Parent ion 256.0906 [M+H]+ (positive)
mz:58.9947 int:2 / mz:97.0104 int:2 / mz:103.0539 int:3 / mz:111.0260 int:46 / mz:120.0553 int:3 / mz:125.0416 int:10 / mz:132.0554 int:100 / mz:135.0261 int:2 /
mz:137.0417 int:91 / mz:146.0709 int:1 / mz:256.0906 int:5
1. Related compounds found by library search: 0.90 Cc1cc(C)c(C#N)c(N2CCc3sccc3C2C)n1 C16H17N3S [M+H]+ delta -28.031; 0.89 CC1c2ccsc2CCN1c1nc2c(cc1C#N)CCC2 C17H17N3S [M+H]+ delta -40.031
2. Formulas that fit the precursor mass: C9H16F2NO3P (-1.0 ppm), C14H13N3S (+1.2 ppm), C10H16ClF2NO2 (-1.7 ppm), C11H14FN3OS (-3.3 ppm), C12H15FNO2P (+3.4 ppm); 8 CHNOPSFCl formulas within 5 ppm
3. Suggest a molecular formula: C14H13N3S
4. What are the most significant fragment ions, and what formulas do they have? 137.0417 C8H9S+, 132.0554 C7H6N3+, 125.0416 C7H9S+, 111.0260 C6H7S+
5. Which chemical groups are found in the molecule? nitrile, pyridine, thiophene
6. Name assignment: 6-{4-methyl-4H,5H,6H,7H-thieno[3,2-c]pyridin-5-yl}pyridine-3-carbonitrile
7. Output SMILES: CC1c2ccsc2CCN1c1ccc(C#N)cn1
8. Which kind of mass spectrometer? Orbitrap ID-X
9. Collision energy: NCE 30%
